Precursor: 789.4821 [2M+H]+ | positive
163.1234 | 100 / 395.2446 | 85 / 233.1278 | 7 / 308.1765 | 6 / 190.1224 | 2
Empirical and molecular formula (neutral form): C23H30N4O2. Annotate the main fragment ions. 395.2446 C23H31N4O2+, 308.1765 C19H22N3O+, 233.1278 C13H17N2O2+, 163.1234 C10H15N2+. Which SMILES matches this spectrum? O=C(NCc1ccc(CN2CCOCC2)cc1)N1CCN(c2ccccc2)CC1. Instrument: Bruker timsTOF Pro 2. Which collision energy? 20/40/60 eV combined. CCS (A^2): 283.7.
